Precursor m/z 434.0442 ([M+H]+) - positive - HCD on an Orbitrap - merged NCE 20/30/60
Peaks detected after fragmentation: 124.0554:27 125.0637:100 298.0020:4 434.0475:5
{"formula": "C19H13F2N3O3S2", "smiles": "c1(F)ccc(N(C)S(=O)(=O)c2ccsc2-c2nc(-c3cccc(F)c3)no2)cc1"}
